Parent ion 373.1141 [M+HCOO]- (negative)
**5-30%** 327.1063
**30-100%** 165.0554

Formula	C15H20O8
Rdbe	6
Smiles	CC(=O)c1c(C)cc(OC2OC(CO)C(O)C(O)C2O)cc1O
Instrument	Orbitrap ID-X
Collision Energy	NCE 20
